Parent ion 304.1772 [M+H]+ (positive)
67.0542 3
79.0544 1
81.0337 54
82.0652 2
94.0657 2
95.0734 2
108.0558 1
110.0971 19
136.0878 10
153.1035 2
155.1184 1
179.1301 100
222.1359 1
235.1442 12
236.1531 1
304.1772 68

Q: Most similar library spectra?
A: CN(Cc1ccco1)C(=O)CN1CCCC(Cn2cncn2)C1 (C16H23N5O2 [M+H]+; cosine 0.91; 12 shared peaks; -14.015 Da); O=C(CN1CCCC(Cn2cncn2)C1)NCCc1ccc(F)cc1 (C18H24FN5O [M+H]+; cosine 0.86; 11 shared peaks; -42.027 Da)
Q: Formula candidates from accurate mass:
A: C7H23ClFN9O (+0.4 ppm), C15H21N5O2 (+1.3 ppm), C12H25ClF3N3 (+3.3 ppm), C12H25N5O2S (-9.8 ppm); 14 CHNOPSFCl formulas within 10 ppm
Q: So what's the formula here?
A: C15H21N5O2
Q: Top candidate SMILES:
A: O=C(CN1CCCC(Cn2cncn2)C1)NCc1ccco1
Q: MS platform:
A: Bruker timsTOF Pro 2
Q: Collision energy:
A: stepped 20/40/60 eV
Q: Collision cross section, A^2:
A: 173.1
